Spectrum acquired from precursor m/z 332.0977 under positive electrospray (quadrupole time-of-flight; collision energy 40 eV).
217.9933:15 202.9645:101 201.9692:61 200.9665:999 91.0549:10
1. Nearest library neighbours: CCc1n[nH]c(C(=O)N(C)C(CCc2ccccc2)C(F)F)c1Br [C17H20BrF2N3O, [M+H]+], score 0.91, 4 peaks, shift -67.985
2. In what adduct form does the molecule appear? [M+H]+
3. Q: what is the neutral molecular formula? C13H22BrN3O2
4. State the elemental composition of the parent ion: C13H23BrN3O2+
5. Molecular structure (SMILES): Cc1c(Br)c(C(=O)NC(C)(C)C(C)(C)CO)nn1C
6. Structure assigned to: 4-bromo-N-(4-hydroxy-2,3,3-trimethylbutan-2-yl)-1,5-dimethyl-1H-pyrazole-3-carboxamide
